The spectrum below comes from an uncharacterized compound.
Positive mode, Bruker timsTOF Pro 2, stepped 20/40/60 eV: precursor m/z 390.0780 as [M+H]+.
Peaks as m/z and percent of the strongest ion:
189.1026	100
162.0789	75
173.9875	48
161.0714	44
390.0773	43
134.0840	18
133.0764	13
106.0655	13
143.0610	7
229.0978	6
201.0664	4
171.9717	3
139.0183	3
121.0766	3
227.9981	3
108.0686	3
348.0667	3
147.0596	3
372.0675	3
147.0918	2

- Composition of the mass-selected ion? C19H18Cl2N3O2+
- Identify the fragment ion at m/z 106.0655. C7H8N+
- Predicted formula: C19H17Cl2N3O2
- Annotated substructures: lactam; aniline nitrogen; benzene ring; aryl chloride
- Any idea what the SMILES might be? O=C1CCc2ccc(NC3CCN(c4ccc(Cl)c(Cl)c4)C3=O)cc2N1
- Name: 7-{[1-(3,4-dichlorophenyl)-2-oxopyrrolidin-3-yl]amino}-1,2,3,4-tetrahydroquinolin-2-one
